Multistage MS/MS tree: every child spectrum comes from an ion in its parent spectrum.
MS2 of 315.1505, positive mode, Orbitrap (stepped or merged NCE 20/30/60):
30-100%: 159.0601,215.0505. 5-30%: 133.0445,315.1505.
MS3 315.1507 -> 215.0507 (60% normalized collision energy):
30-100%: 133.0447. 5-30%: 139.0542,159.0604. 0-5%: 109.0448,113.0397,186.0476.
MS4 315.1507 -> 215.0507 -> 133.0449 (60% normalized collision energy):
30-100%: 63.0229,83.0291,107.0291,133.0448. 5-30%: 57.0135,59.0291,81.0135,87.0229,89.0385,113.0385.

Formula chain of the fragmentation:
C18H20FN2O2+ -(C5H12N2)-> C13H8FO2+
{"adduct": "[M+H]+", "formula": "C18H19FN2O2", "smiles": "O=C(c1ccc(Oc2ccc(F)cc2)cc1)N1CCCNCC1"}
